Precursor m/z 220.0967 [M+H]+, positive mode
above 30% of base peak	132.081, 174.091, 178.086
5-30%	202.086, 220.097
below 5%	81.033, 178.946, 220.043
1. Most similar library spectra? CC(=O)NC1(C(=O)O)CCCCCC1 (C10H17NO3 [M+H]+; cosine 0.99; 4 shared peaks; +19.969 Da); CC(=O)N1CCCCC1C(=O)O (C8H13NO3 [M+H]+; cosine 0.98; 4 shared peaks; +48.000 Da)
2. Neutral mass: 219.0895
3. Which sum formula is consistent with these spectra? C12H13NO3
4. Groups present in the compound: carboxylic acid; amide; benzene ring
5. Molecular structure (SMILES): CC(=O)N1Cc2ccccc2CC1C(=O)O
6. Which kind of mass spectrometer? Orbitrap ID-X
7. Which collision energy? 15% (normalized)
